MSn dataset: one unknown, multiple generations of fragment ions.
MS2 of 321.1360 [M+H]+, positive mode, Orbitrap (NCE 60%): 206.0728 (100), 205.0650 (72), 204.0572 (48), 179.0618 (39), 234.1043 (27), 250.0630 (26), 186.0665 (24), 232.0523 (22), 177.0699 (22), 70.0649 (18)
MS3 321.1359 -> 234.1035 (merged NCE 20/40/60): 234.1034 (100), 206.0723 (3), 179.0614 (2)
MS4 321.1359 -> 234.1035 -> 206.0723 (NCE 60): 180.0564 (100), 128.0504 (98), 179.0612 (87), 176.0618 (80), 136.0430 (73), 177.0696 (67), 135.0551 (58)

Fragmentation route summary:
C15H18FN4O3+ -(C3H5NO2)-> C12H13FN3O+ -(C2H4)-> C10H9FN3O+
{"formula": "C15H17FN4O3", "class": "Organoheterocyclic compounds > Diazanaphthalenes > Naphthyridines", "smiles": "CCn1cc(C(=O)O)c(=O)c2cc(F)c(N3CCNCC3)nc21", "name": "enoxacin"}
